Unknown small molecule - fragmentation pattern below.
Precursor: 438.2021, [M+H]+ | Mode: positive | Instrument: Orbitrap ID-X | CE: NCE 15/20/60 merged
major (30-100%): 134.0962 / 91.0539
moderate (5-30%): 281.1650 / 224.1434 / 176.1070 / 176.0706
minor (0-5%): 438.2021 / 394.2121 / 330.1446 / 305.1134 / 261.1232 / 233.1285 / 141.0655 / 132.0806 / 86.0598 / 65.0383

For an [M+H]+ ion, the uncharged species has mass 438.2021 - 1.0073 = 437.1948 Da.
At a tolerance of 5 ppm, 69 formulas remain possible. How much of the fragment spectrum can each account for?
C14H25F2N9O5 +0.3 ppm, 98%
C24H27N3O5 -0.6 ppm, 100%
C19H28ClN7O3 +1.4 ppm, 98%
C18H28N7O4P +1.8 ppm, 98%
Fragment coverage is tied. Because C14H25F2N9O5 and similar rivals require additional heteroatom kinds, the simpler C24H27N3O5 is chosen (-0.6 ppm; RDBE 13).
Fragment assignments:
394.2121 C23H28N3O3+, loss of carbon dioxide (CO2)
305.1134 C15H17N2O5+, loss of C9H11N
261.1232 C14H17N2O3+, loss of C10H11NO2
176.1070 C11H14NO+, loss of C13H14N2O4
176.0706 C10H10NO2+, loss of C14H18N2O3
134.0962 C9H12N+, loss of C15H16N2O5
91.0539 C7H7+, loss of C17H21N3O5; benzyl/tropylium
Structural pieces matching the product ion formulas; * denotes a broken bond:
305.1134 *C(=O)CNC(=O)C1CC(O)CN1C(=O)OCc1ccccc1
261.1232 *CNC(=O)C1CC(*)CN1C(=O)OCc1ccccc1
176.1070 *CC(=O)N1CCc2ccccc2C1
134.0962 *N1CCc2ccccc2C1
We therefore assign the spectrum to O=C(NCC(=O)N1CCc2ccccc2C1)C1CC(O)CN1C(=O)OCc1ccccc1, a compound of formula C24H27N3O5.
Similar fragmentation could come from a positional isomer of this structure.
